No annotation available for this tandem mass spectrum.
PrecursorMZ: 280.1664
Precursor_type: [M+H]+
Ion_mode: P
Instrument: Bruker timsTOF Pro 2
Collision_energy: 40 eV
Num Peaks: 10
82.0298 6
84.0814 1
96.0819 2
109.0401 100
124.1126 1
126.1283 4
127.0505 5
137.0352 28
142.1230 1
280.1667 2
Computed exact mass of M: 279.1583. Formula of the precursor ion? C14H22N3O3+. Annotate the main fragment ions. 137.0352 C6H5N2O2+, 126.1283 C8H16N+, 109.0401 C5H5N2O+, 82.0298 C4H4NO+. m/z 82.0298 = C4H4NO+. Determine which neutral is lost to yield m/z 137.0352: C8H17NO. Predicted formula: C14H21N3O3. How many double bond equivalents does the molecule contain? 6. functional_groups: amide, alcohol, methoxy, pyrrolidine, pyrimidine. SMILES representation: CCCC1(CO)CCN(C(=O)c2ncc(OC)cn2)C1.
